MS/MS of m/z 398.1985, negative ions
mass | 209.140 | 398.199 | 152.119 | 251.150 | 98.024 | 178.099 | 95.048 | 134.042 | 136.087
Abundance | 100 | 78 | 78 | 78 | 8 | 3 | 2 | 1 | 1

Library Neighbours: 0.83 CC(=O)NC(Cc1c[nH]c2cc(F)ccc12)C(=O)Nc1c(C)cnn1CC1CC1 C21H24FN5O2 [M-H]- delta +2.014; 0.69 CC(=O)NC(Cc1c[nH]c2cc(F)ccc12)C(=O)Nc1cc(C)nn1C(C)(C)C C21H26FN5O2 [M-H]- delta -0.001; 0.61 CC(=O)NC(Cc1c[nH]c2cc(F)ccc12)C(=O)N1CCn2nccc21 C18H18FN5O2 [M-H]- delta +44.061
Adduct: [M-H]-
Formula: C21H26FN5O2
Precursor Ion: C21H25FN5O2-
Smiles: CC(=O)NC(Cc1c[nH]c2cc(F)ccc12)C(=O)Nc1cc(CC(C)(C)C)[nH]n1
Instrument: Bruker timsTOF Pro 2
Collision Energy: stepped 20/40/60 eV
Ccs: 218.0
